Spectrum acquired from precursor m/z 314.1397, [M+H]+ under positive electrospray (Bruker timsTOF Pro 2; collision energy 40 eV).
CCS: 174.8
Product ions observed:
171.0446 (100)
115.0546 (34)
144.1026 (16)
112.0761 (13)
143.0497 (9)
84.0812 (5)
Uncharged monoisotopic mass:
313.1314
What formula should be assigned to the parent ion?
C18H20NO4+
Major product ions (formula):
171.0446 C11H7O2+; 144.1026 C7H14NO2+; 143.0497 C10H7O+; 115.0546 C9H7+; 112.0761 C6H10NO+
Molecular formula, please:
C18H19NO4
Annotation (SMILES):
COC(=O)C1CCN(C(=O)c2cc3ccccc3cc2O)CC1
